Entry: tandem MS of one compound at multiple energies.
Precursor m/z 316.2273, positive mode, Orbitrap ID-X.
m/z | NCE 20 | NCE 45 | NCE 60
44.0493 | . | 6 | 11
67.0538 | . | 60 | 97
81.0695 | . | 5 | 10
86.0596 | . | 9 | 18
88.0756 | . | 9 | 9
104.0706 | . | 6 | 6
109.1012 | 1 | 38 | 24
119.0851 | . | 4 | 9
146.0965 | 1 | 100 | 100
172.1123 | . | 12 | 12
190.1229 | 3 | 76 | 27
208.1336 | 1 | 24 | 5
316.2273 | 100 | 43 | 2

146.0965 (C10H12N+) becomes the base peak at high energy, while 316.2273 (C20H30NO2+) holds that role at low energy.
{"adduct": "[M+H]+", "formula": "C20H29NO2", "smiles": "OC(COCC1CC2CCC1C2)CN1CCc2ccccc2C1"}
